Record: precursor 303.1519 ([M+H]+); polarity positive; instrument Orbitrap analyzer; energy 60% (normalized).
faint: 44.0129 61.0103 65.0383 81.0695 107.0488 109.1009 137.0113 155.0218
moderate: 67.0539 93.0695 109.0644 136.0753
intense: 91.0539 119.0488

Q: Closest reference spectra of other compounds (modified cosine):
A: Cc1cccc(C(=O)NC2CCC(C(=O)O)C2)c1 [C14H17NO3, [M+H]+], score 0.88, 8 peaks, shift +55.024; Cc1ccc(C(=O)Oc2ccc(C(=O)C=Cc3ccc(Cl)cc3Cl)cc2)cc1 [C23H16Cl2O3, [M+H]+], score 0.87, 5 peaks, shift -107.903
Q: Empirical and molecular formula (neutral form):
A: C17H22N2OS
Q: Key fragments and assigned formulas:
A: 119.0488 C8H7O+, 91.0539 C7H7+, 67.0539 C5H7+
Q: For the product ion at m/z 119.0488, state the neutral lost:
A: C9H16N2S
Q: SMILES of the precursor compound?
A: N(C(=O)c1ccccc1C)C(=S)NCCC1=CCCCC1
